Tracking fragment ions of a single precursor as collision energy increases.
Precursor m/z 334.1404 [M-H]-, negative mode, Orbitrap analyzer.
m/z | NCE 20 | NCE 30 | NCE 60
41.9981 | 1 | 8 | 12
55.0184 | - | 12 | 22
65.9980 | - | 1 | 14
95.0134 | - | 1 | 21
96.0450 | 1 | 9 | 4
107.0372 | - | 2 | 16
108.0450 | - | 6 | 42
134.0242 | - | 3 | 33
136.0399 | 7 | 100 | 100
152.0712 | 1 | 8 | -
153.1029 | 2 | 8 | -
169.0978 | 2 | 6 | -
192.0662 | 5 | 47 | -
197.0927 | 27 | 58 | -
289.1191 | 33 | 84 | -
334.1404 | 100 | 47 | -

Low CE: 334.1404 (C16H20N3O5-) most intense. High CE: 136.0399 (C7H6NO2-) most intense.
Formula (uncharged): C16H21N3O5. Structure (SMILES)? CC(C(=O)Nc1ccc2c(c1)OCO2)N1CCCC(O)(C(N)=O)C1.
